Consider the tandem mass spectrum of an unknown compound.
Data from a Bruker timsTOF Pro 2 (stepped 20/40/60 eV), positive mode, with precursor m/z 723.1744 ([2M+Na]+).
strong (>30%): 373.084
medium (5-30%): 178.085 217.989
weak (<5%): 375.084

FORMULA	C16H18N2O5S
SMILES	O=C(O)CCN(CC1CCCO1)C(=O)c1ncoc1-c1cccs1
